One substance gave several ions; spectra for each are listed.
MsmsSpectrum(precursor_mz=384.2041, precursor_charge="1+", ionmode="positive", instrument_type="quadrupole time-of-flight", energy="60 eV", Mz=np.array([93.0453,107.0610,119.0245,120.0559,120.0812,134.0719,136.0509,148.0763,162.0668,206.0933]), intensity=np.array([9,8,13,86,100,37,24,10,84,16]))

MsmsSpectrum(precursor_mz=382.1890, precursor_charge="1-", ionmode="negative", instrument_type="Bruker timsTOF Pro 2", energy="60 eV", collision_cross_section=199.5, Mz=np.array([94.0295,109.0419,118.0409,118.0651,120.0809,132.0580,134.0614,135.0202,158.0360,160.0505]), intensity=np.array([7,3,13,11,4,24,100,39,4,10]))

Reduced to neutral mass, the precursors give 383.1968 from 384.2041 as [M+H]+; 383.1963 from 382.1890 as [M-H]-.
What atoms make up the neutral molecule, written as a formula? C20H25N5O3. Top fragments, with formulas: from the [M+H]+ precursor, 162.0668 C8H8N3O+, 136.0509 C6H6N3O+, 134.0719 C7H8N3+, 120.0812 C8H10N+, 120.0559 C6H6N3+. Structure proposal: CN(Cc1ccc(C(=O)NC)cc1)C(=O)Nc1cccnc1N1CCOCC1.
